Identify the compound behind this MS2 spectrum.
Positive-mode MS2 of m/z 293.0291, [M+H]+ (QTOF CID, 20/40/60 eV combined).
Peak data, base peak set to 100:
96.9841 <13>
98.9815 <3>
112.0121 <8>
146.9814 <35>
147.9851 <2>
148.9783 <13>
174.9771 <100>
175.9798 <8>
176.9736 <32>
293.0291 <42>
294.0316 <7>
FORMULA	C14H7ClF2N2O
SMILES	N#Cc1ccc(NC(=O)c2cc(F)c(F)cc2Cl)cc1
